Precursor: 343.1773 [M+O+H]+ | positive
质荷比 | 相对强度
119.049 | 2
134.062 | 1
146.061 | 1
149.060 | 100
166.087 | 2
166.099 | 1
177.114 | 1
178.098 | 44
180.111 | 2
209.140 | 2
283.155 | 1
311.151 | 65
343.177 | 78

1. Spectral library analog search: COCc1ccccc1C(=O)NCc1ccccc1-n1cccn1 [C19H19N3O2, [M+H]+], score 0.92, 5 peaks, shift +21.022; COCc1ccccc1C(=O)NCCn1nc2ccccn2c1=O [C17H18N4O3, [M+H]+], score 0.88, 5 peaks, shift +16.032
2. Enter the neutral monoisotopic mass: 326.1743
3. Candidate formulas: C13H25F3N4S (-0.3 ppm), C18H22N4O2 (+2.6 ppm), C13H23ClN8 (+5.2 ppm), C15H23F5N2 (-9.3 ppm), C23H22N2 (-9.8 ppm); 33 CHNOPSFCl formulas within 10 ppm
4. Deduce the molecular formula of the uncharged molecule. C18H22N4O2
5. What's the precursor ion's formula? C18H23N4O3+
6. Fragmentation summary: 311.151 C17H19N4O2+, 149.060 C9H9O2+
7. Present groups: amide; methoxy; benzene ring
8. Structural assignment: CCNc1cc2c(nn1)CCN(C(=O)c1ccccc1COC)C2
9. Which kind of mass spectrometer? Bruker timsTOF Pro 2
10. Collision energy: 20 eV
11. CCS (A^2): 184.1
